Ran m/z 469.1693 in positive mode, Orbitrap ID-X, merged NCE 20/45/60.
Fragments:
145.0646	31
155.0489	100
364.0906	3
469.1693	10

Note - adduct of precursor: [M+H]+. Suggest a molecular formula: C27H24N4O2S. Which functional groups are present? amide, alcohol, tertiary amine, benzene ring, pyrrolidine, imidazole, thiazole. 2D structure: c1(-c2ccccc2NC(=O)c2ccc3ccccc3c2)cn2c(CN3CCC(O)C3)csc2n1.
